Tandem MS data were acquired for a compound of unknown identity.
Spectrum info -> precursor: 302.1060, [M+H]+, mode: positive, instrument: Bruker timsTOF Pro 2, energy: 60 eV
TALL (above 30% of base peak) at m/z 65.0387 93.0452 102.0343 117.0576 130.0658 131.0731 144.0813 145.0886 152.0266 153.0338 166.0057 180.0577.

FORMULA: C16H16ClN3O
RDBE: 10
SMILES: Cc1ccc(C(=O)N2CCCCc3cc(Cl)ccc32)nn1
NAME: 7-chloro-1-(6-methylpyridazine-3-carbonyl)-2,3,4,5-tetrahydro-1H-1-benzazepine
